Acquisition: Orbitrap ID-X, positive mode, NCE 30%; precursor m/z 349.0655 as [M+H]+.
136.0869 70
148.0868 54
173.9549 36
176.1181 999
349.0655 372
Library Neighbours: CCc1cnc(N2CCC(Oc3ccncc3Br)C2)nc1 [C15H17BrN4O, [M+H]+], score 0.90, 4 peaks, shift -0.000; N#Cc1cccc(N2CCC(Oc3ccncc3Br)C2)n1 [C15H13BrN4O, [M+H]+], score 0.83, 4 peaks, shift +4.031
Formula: C15H17BrN4O
Rdbe: 9
Groups: pyridine; pyrrolidine; pyrimidine; aryl bromide
Smiles: Cc1ncnc(N2CCC(Oc3ccncc3Br)C2)c1C
